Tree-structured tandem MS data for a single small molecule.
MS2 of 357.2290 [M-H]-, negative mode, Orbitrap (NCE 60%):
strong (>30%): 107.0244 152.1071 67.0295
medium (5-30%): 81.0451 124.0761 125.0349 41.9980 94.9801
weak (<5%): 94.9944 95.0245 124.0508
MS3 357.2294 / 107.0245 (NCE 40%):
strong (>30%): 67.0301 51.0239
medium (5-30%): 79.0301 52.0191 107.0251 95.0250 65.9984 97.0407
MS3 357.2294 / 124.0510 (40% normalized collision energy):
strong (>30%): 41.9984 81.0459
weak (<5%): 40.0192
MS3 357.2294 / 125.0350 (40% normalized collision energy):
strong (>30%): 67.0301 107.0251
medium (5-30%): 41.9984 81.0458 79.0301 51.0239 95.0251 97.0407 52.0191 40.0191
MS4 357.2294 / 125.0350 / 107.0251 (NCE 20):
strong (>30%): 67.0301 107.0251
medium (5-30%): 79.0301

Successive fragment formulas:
C20H29N4O2-, minus C15H26N2O gives C5H3N2O-
C20H29N4O2-, minus C15H23NO gives C5H6N3O-
1. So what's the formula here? C20H30N4O2
2. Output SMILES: CN(C(=O)C1CC2(CCC2)C1)C1CCCN(C(=O)Cc2ccn[nH]2)CC1
